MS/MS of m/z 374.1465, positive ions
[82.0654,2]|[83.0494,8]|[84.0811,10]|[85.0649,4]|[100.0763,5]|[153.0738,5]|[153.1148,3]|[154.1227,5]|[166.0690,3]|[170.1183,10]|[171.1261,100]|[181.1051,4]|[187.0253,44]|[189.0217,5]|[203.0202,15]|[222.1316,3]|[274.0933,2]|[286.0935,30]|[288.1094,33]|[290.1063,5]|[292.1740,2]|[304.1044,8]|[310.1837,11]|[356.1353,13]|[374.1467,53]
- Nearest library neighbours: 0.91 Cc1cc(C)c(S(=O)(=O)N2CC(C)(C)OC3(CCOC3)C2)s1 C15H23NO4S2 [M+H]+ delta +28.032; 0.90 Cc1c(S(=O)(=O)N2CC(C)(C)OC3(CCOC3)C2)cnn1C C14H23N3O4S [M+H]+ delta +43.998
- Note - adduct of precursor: [M+H]+
- Candidate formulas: C13H15F4N9 (+1.5 ppm), C13H26F2N3O3PS (-2.2 ppm), C17H27NO4S2 (+2.9 ppm), C11H21F2N5O7 (-4.5 ppm), C9H21ClF5N7O (-6.4 ppm); 88 CHNOPSFCl formulas within 10 ppm
- Molecular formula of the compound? C17H27NO4S2
- Determine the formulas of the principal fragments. 288.1094 C13H22NO2S2+, 187.0253 C8H11OS2+, 171.1261 C9H17NO2+
- double_bond_equivalents: 5
- Which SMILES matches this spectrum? c1cc(C(C)(C)C)sc1S(=O)(=O)N1CC(C)(C)OC2(CCOC2)C1
- Identify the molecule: 9-[(5-tert-butylthiophen-2-yl)sulfonyl]-7,7-dimethyl-2,6-dioxa-9-azaspiro[4.5]decane
- Instrument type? Bruker timsTOF Pro 2
- Which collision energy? 20 eV
- CCS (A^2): 184.7
